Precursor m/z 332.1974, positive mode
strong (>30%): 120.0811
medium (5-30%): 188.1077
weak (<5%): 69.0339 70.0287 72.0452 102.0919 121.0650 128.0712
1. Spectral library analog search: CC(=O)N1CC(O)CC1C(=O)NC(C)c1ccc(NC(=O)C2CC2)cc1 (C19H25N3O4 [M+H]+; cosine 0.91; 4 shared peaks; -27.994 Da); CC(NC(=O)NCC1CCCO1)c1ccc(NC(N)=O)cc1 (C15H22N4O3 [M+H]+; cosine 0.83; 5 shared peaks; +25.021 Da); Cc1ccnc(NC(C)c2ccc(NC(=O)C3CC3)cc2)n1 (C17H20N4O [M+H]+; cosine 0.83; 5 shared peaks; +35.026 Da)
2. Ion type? [M+H]+
3. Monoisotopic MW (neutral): 331.1896
4. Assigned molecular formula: C18H25N3O3
5. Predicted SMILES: CC(NC(=O)N1CCOCC1C)c1ccc(NC(=O)C2CC2)cc1
6. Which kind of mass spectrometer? Bruker timsTOF Pro 2
7. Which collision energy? 40 eV
8. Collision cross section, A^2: 190.1
